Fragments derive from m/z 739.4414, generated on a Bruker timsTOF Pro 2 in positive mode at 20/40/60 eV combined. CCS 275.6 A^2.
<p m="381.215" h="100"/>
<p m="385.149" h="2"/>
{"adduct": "[2M+Na]+", "neutral_mass": "358.2256", "formula": "C21H30N2O3", "precursor_ion": "C42H60N4NaO6+", "fragments": "381.215 C21H30N2NaO3+"}
